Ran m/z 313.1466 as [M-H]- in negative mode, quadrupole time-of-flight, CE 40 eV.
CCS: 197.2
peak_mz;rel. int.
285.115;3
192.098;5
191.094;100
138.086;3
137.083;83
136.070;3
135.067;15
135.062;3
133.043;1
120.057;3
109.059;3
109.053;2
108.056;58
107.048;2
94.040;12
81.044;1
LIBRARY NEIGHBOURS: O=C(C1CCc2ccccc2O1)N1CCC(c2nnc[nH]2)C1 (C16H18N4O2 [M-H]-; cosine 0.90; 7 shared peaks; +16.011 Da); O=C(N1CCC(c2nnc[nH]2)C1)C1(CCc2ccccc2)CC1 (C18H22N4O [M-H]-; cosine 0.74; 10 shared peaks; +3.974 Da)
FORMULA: C17H19FN4O
FRAGMENTS: 191.094 C9H11N4O-, 137.083 C6H9N4-, 135.067 C6H7N4-, 108.056 C5H6N3-, 94.040 C4H4N3-
SMILES: O=C(C1CCC1c1ccc(F)cc1)N1CCC(c2nnc[nH]2)C1
